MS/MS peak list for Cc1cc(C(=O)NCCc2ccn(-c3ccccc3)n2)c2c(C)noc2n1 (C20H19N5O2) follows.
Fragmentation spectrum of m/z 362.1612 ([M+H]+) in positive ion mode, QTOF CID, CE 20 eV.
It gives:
M/Z	norm. int.
362.1612	1.00
333.1340	0.03
331.1191	0.09
192.0774	0.47
171.0923	0.96
Ion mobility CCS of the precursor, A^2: 189.0
